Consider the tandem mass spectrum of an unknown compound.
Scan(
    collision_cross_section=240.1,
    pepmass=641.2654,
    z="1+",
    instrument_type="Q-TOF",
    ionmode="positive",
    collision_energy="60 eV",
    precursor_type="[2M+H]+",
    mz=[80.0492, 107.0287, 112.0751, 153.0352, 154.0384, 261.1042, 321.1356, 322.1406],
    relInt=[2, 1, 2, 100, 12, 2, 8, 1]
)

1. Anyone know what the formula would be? C15H17FN4O3
2. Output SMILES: COC1CN(C(=O)c2ccc(CO)c(F)c2)CC1c1c[nH]nn1
